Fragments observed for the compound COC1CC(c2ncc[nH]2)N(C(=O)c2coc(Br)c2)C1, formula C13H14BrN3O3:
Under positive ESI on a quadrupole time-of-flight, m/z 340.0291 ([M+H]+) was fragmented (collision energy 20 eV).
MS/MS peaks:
>30%: m/z 119.061; 340.029
5-30%: m/z 95.061; 245.976
<5%: m/z 240.961
